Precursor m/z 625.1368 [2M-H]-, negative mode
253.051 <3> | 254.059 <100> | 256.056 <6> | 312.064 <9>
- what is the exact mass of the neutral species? 313.0717
- What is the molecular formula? C14H16ClNO5
- Formula, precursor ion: C28H31Cl2N2O10-
- Number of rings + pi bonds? 7
- Elucidated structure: O=C(O)COc1ccc(NC(=O)CC2CCOC2)cc1Cl
- Annotated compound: 2-{2-chloro-4-[2-(oxolan-3-yl)acetamido]phenoxy}acetic acid
- Instrument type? Bruker timsTOF Pro 2
- Collision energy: 40 eV
- Collision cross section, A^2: 238.3
